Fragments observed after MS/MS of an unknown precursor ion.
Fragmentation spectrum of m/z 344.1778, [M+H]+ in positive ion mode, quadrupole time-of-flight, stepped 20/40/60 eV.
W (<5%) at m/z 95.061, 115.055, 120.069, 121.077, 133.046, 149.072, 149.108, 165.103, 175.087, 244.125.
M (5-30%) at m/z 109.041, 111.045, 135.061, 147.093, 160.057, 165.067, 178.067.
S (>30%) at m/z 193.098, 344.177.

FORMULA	C19H22FN3O2
SMILES	C1c2cccc(F)c2CCN1C(=O)C1CCCOC1c1nccn1C
